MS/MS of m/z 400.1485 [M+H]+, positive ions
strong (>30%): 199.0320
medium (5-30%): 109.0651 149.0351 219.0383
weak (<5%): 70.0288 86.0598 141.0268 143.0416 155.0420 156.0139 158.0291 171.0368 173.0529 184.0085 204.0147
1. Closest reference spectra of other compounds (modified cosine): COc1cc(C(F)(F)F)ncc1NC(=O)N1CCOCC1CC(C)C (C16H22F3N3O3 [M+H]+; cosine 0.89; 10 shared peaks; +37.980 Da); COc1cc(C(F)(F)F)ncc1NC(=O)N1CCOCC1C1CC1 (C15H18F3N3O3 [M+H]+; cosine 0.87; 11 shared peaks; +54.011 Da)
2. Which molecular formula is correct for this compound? C18H20F3N3O4
3. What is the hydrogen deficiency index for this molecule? 9
4. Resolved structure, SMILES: CCc1ccc(C2COCCN2C(=O)Nc2cnc(C(F)(F)F)cc2OC)o1
5. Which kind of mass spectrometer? Bruker timsTOF Pro 2
6. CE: 60 eV
7. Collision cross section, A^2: 190.2
